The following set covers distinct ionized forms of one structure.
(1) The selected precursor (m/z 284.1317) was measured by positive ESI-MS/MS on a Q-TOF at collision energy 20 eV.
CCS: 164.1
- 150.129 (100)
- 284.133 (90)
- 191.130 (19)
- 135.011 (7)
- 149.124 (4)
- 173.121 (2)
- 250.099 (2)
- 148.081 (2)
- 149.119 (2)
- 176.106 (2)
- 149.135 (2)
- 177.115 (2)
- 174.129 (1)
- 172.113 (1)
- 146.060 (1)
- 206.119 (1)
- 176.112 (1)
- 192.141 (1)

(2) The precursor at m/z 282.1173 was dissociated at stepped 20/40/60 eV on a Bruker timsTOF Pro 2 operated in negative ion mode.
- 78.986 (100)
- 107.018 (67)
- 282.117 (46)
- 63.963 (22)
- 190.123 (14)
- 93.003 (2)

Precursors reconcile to 283.1244 from 284.1317 as [M+H]+; 283.1246 from 282.1173 as [M-H]-.
What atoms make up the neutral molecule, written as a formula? C14H21NO3S. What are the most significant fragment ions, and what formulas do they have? from the [M-H]- precursor, 190.123 C12H16NO-, 107.018 C3H7O2S-, 78.986 CH3O2S-, 63.963 O2S-. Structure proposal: CCS(=O)(=O)CC(=O)NCc1cccc(C(C)C)c1.
